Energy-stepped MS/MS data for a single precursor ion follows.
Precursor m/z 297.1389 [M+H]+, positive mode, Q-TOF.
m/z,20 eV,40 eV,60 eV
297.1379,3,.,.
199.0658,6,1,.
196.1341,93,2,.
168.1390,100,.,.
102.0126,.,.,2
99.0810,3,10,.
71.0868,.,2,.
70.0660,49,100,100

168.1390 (C10H18NO+) is most intense at low collision energy but is overtaken by 70.0660 (C4H8N+) at high collision energy.
FRAGMENTS	196.1341 C11H18NO2+; 168.1390 C10H18NO+; 99.0810 C6H11O+; 70.0660 C4H8N+
FORMULA	C13H20N4O2S
SMILES	CC(C)(C)CC(=O)N1CCCC1C(=O)Nc1nncs1
